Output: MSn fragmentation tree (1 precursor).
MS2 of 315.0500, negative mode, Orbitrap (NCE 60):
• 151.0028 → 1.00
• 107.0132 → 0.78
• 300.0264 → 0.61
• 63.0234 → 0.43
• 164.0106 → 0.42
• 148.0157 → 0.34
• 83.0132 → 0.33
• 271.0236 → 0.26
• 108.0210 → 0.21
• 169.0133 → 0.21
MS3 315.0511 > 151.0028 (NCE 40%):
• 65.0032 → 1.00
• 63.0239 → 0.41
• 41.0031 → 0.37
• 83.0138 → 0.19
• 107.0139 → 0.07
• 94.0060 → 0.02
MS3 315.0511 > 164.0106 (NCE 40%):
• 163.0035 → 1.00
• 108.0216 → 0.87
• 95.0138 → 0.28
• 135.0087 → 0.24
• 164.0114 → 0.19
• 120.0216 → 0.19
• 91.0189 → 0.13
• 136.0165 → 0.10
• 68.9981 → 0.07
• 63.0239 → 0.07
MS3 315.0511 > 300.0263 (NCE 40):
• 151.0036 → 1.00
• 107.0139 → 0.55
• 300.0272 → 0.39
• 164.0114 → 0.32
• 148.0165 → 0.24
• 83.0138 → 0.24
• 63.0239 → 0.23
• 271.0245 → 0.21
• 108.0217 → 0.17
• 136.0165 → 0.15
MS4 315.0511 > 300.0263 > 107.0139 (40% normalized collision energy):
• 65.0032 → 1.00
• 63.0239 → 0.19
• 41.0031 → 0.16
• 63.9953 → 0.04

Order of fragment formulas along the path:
C16H11O7- -(C8H7O3)-> C8H4O4-
C16H11O7- -(CH3)-> C15H8O7- -(C9H5O5)-> C6H3O2-
1. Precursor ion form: [M-H]-
2. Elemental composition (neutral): C16H12O7
3. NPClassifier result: Shikimates and Phenylpropanoids / Flavonoids / Flavonols
4. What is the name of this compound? Tamarixetin
5. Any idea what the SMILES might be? O=c1c(O)c(-c2ccc(OC)c(O)c2)oc2cc(O)cc(O)c12
